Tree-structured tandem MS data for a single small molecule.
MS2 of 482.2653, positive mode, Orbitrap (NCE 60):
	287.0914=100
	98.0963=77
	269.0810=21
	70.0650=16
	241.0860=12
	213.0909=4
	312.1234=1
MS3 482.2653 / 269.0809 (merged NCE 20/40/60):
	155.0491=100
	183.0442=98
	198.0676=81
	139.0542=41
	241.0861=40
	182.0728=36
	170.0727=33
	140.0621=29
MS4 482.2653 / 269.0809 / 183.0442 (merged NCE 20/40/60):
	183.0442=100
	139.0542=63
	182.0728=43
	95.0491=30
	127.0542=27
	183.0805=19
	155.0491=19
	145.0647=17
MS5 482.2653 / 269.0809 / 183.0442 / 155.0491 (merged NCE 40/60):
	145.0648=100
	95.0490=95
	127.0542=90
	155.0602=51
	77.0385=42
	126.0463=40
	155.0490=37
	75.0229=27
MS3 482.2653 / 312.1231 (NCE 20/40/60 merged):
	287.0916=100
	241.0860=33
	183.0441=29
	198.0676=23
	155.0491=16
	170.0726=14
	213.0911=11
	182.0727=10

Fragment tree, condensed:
C27H36N3O5+, minus C11H23N3O gives C16H13O4+, minus C4H6O2 gives C12H7O2+, minus CO gives C11H7O+
C27H36N3O5+, minus C9H18N2O gives C18H18NO4+
{"adduct": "[M+H]+", "formula": "C27H35N3O5", "smiles": "CCC(=O)N1CCOc2c(cc(-c3cc(OC)cc(OC)c3)cc2C(=O)NC2CCCN(C)C2)C1"}
